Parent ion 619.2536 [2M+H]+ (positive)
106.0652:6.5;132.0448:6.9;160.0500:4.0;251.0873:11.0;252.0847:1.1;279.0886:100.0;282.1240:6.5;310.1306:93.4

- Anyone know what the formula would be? C16H15N5O2
- Assign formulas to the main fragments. 310.1306 C16H16N5O2+, 279.0886 C15H11N4O2+, 160.0500 C8H6N3O+, 132.0448 C8H6NO+, 106.0652 C7H8N+
- Can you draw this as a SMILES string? CNC(=O)c1cccc(NC(=O)c2ccc3c(c2)nnn3C)c1
- Instrument: Bruker timsTOF Pro 2
- Which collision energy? stepped 20/40/60 eV
- Collision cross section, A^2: 242.3
